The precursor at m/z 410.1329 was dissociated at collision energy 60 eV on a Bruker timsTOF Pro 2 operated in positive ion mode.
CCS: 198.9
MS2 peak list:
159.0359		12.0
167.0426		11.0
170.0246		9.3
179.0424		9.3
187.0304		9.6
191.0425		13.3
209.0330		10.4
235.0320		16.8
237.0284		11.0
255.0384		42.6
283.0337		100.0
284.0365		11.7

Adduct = [M+H]+
Formula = C19H18F3N3O4
Smiles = O=C(O)c1cnn(-c2ccc(C(=O)N3CCC4(CCOC4)C3)cc2)c1C(F)(F)F
